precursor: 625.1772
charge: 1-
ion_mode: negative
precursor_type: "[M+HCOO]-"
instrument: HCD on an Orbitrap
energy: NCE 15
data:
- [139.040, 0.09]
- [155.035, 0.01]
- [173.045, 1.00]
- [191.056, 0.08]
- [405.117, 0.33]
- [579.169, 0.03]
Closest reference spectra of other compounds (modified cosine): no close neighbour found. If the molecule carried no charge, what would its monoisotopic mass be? 580.1792. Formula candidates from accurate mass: C27H32O14 (-0.4 ppm), C20H35ClF2N4O9S (+1.5 ppm), C24H31Cl2FN10S (-4.3 ppm); 382 CHNOPSFCl formulas within 5 ppm. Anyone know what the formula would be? C27H32O14. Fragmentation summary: 405.117 C20H21O9-, 191.056 C7H11O6-, 173.045 C7H9O5-, 139.040 C7H7O3-. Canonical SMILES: O=C(OCC1OC(Oc2ccc(O)cc2COC(=O)C2(O)C(O)CCC(O)C2O)C(O)C(O)C1O)c1ccccc1.
